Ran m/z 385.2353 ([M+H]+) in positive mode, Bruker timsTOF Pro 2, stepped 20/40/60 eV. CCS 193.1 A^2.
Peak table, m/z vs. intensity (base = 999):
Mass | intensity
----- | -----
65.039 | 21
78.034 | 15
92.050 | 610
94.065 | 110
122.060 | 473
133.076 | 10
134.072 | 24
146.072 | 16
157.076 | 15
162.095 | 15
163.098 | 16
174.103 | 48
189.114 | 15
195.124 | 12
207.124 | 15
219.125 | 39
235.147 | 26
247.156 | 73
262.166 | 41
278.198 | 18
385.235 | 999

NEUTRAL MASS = 384.2274
CANDIDATE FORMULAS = C20H28N6O2 (+1.7 ppm), C22H37ClOS (+6.9 ppm), C20H30F6 (+7.4 ppm), C12H29FN8O5 (+9.2 ppm); 51 CHNOPSFCl formulas within 10 ppm
FORMULA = C20H28N6O2
PRECURSOR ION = C20H29N6O2+
RDBE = 10
SMILES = COc1ncccc1CNC1CCN(c2nc(C(=O)N(C)C)nc(C)c2C)C1
